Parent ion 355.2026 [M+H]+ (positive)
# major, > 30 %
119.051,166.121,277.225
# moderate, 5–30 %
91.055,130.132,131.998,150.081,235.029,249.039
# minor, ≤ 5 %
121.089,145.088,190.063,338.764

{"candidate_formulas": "C12H28FN6O3P (+2.5 ppm), C21H26N2O3 (+2.8 ppm), C19H23FN6 (-4.2 ppm); 44 CHNOPSFCl formulas within 10 ppm", "formula": "C21H26N2O3", "fragments": "150.081 C8H10N2O+, 119.051 C8H7O+, 91.055 C7H7+", "groups": "amide; benzene ring; piperidine; furan", "smiles": "Cc1cccc(C(=O)NC(C)C(=O)N2CCC(C)CC2c2ccco2)c1", "instrument": "Bruker timsTOF Pro 2", "collision_energy": "stepped 20/40/60 eV", "ccs": "265.2"}
